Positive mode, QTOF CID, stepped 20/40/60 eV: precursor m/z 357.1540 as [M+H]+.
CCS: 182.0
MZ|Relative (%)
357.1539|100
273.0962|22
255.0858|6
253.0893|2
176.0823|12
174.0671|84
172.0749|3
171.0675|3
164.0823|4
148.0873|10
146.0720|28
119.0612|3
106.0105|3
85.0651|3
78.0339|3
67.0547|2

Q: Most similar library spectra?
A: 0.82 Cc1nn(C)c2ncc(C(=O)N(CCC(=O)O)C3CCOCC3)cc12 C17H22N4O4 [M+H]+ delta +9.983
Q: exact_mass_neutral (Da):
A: 356.1460
Q: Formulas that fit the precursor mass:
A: C12H29N4O2PS2 (-0.6 ppm), C13H20F4N4O3 (-1.2 ppm), C16H19F3N4O2 (+2.0 ppm), C16H27F3OS2 (+3.3 ppm); 74 CHNOPSFCl formulas within 10 ppm
Q: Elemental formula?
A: C16H19F3N4O2
Q: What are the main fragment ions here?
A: 273.0962 C11H12F3N4O+; 255.0858 C11H10F3N4+; 176.0823 C9H10N3O+; 148.0873 C8H10N3+; 106.0105 C3H2F2NO+
Q: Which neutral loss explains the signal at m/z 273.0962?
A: C5H8O
Q: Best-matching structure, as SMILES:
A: Cc1nn(C)c2ncc(C(=O)N(CC(F)(F)F)C3CCCOC3)cc12
